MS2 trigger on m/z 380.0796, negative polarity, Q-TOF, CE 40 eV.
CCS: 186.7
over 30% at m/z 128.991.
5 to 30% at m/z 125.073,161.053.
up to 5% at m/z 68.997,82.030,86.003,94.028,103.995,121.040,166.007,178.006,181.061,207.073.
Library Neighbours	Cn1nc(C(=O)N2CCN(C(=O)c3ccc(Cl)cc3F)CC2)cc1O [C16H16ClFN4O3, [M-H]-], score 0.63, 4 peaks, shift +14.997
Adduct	[M-H]-
Formula	C15H16ClF4N3O2
Fragments	161.053 C6H7F2N2O-; 128.991 C6H3ClF-; 103.995 C3F2NO-
Groups	amide; tertiary amine; benzene ring; piperazine; trifluoromethyl; aryl fluoride; aryl chloride
Smiles	O=C(CN1CCN(C(=O)c2cc(Cl)ccc2F)CC1)NCC(F)(F)F
Name	2-[4-(5-chloro-2-fluorobenzoyl)piperazin-1-yl]-N-(2,2,2-trifluoroethyl)acetamide
